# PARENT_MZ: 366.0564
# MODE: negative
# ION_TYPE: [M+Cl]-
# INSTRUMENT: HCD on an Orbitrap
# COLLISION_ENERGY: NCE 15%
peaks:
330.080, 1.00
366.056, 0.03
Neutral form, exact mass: 331.0878. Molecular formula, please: C17H17NO4S. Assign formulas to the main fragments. 330.080 C17H16NO4S-. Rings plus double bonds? 10. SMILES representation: CC(=O)Nc1ccc(C(=O)CS(=O)(=O)c2ccc(C)cc2)cc1.
